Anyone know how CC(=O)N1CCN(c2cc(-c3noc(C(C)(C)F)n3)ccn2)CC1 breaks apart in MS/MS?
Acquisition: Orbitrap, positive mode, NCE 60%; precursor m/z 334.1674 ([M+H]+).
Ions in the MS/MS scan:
43.0178,8|44.0495,9|61.0447,4|70.0649,10|86.0599,13|112.0756,2|120.0555,2|136.0503,2|146.0711,100|161.0820,26|162.0660,76|172.0869,6|175.0865,3|188.0818,5|213.1133,3|223.0989,4|229.1083,35|249.1144,66|275.1299,2
